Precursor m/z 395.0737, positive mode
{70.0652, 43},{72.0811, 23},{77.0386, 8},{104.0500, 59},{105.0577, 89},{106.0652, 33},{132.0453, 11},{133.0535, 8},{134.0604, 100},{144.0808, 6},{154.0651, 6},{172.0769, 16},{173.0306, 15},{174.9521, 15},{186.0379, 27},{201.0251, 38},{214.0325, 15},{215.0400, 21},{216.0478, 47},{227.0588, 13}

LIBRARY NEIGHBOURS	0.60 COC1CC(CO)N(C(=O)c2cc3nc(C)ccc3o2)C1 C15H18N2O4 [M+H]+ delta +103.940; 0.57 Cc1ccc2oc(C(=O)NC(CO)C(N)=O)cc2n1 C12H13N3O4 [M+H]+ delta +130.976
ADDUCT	[M+H]+
NEUTRAL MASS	394.0657
FORMULA	C17H18N2O5S2
FRAGMENTS	174.9521 C5H3O3S2+; 172.0769 C11H10NO+; 134.0604 C8H8NO+; 106.0652 C7H8N+; 105.0577 C7H7N+; 104.0500 C7H6N+; 72.0811 C4H10N+; 70.0652 C4H8N+
NAME	4-{[2-methyl-6-(pyrrolidine-1-carbonyl)phenyl]sulfamoyl}thiophene-2-carboxylic acid
SMILES	Cc1cccc(C(=O)N2CCCC2)c1NS(=O)(=O)c1csc(C(=O)O)c1
INSTRUMENT	Bruker timsTOF Pro 2
COLLISION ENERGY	60 eV
CCS	186.1
